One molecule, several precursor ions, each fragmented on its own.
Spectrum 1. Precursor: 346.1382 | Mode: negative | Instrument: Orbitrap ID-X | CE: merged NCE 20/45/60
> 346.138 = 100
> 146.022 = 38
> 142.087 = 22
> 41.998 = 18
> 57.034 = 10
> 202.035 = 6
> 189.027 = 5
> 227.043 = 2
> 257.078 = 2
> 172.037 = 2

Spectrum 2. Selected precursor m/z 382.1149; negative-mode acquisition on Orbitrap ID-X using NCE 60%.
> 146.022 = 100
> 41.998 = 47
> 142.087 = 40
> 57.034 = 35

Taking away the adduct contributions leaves 347.1455 from 346.1382 as [M-H]-; 347.1455 from 382.1149 as [M+Cl]-.
Question: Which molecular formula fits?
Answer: C15H20F3N3O3
Question: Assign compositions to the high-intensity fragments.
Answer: from the [M+Cl]- precursor, 146.022 C6H3F3N-; 142.087 C7H12NO2-; 57.034 C3H5O-; 41.998 CNO-
Question: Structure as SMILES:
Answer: CC1COCC(CO)(CNC(=O)c2ccnc(C(F)(F)F)c2)N1C
